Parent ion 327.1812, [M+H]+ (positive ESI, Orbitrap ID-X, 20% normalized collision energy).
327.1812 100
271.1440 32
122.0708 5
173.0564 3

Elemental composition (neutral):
C18H22N4O2
Product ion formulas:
122.0708 C6H8N3+
Double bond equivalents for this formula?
10
functional_groups:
amide; methoxy; benzene ring; pyrimidine
Canonical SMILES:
CNc1nc(C)cc(C(=O)N2CCCCc3c(OC)cccc32)n1
